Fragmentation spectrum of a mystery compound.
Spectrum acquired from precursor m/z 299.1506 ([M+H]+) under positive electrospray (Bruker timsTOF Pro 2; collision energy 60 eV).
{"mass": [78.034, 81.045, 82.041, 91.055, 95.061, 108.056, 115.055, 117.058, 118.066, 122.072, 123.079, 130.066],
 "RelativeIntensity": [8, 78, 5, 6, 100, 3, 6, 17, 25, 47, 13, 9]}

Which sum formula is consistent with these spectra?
C16H18N4O2
Candidate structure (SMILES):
CNc1nc(C)cc(C(=O)N2CC(CO)c3ccccc32)n1
Title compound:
{1-[6-methyl-2-(methylamino)pyrimidine-4-carbonyl]-2,3-dihydro-1H-indol-3-yl}methanol
